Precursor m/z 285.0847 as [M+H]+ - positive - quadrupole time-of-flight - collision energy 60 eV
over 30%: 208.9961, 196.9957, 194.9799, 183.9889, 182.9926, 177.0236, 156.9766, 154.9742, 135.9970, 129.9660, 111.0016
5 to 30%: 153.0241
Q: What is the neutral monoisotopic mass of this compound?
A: 284.0766
Q: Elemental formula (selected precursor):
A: C11H17N4OS2+
Q: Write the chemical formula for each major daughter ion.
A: 208.9961 C7H5N4S2+, 196.9957 C6H5N4S2+, 194.9799 C6H3N4S2+, 177.0236 C7H5N4S+, 135.9970 C5H2N3S+
Q: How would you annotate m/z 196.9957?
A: C6H5N4S2+
Q: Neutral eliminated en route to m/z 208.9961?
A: C4H12O
Q: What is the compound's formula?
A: C11H16N4OS2
Q: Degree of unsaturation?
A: 6
Q: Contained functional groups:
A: alcohol, aniline nitrogen, thioether, thiazole, pyrimidine
Q: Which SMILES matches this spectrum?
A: CCCN(CCO)c1ncnc2nc(SC)sc12
Q: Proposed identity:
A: 2-{[2-(methylsulfanyl)-[1,3]thiazolo[4,5-d]pyrimidin-7-yl](propyl)amino}ethan-1-ol
